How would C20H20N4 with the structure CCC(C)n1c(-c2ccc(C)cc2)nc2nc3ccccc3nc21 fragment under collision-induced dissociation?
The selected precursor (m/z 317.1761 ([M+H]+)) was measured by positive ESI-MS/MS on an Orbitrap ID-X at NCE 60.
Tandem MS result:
| m/z | rel. int. |
|---|---|
| 117.044 | 34 |
| 118.065 | 75 |
| 144.055 | 147 |
| 167.085 | 59 |
| 261.113 | 999 |
